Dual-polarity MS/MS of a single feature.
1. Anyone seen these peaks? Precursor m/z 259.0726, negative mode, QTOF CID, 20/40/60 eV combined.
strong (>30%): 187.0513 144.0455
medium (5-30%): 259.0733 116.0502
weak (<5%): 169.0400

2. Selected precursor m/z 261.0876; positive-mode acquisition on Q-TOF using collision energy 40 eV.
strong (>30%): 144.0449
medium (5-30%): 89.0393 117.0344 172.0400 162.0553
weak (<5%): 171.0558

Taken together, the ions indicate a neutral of 260.0799 from 259.0726 as [M-H]-; 260.0803 from 261.0876 as [M+H]+.
formula: C13H12N2O4
fragments: from the [M-H]- precursor, 187.0513 C10H7N2O2-; 144.0455 C9H6NO-; 116.0502 C8H6N-
smiles: O=C(O)CCNC(=O)c1cc2ccccc2c(=O)[nH]1
